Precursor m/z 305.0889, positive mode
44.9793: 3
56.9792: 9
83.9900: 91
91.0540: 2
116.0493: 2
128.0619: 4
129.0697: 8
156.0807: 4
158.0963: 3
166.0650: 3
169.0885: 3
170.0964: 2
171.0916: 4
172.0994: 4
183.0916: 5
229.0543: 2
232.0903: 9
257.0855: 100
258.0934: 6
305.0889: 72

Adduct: [M+H]+
Candidate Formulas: C14H16N4S2 (0.0 ppm), C9H19F2N2O3PS (-1.9 ppm), C12H17ClN2O5 (-3.2 ppm), C13H20O4S2 (+4.3 ppm); 29 CHNOPSFCl formulas within 5 ppm
Formula: C14H16N4S2
Fragments: 258.0934 C13H14N4S+; 257.0855 C13H13N4S+; 44.9793 CHS+
Smiles: CSCc1nnc2sc(CCCc3ccccc3)nn12
Instrument: Orbitrap ID-X, MSn scans merged into one pseudo-MS2
Collision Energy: merged NCE 20/30/40/60
